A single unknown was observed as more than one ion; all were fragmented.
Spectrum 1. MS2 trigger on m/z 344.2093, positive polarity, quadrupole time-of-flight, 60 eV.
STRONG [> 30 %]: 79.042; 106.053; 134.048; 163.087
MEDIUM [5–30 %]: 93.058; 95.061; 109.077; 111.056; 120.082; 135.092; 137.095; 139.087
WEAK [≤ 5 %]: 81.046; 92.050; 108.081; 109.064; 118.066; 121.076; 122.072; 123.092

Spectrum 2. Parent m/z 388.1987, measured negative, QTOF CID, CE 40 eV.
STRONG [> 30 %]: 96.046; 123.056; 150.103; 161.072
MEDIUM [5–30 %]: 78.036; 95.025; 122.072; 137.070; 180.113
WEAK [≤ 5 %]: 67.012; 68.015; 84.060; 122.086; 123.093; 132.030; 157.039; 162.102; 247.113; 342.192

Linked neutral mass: 343.2020 from 344.2093 as [M+H]+; 343.2005 from 388.1987 as [M+HCOO]-
FORMULA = C18H25N5O2
FRAGMENTS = from the [M+H]+ precursor, 163.087 C9H11N2O+; 135.092 C8H11N2+; 120.082 C8H10N+; 106.053 C6H6N2+; 79.042 C5H5N+
SMILES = CCC(NC(=O)N1CCOC(c2cnn(CC)c2)C1)c1ccncc1
NAME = 2-(1-ethyl-1H-pyrazol-4-yl)-N-[1-(pyridin-4-yl)propyl]morpholine-4-carboxamide
